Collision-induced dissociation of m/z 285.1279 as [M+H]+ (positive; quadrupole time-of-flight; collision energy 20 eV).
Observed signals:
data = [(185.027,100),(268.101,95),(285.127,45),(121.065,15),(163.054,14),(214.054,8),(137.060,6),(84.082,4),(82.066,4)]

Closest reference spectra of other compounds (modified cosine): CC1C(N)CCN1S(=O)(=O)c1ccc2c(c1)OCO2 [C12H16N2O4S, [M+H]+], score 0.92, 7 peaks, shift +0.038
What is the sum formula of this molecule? C13H20N2O3S
Translate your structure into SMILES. C1CC(CN)N(S(=O)(=O)c2ccc(OC)cc2C)C1
